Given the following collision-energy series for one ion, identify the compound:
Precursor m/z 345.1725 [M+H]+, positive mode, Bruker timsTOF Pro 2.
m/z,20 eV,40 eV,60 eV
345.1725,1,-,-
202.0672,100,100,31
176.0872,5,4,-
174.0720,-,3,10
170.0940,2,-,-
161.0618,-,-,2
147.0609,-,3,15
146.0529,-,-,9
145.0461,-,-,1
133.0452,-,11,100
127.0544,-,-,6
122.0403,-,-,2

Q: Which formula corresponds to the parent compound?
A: C18H21FN4O2
Q: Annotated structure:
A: Cn1c(C(=O)NC2CCN(C(N)=O)CC2)ccc1-c1ccc(F)cc1
